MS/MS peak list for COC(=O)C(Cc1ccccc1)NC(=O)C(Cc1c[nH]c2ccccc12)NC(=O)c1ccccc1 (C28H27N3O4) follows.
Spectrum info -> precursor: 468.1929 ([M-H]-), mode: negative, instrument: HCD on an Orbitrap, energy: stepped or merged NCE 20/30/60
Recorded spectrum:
**+++ over 30%** 307.1077 [C18H15N2O3-]	468.1915 [C28H26N3O4-]	264.1019 [C17H14NO2-]
**++ 5 to 30%** 315.1129 [C20H15N2O2-]	177.0664 [C9H9N2O2-]	142.0658 [C10H8N-]	41.9981 [CNO-]	120.0450 [C7H6NO-]
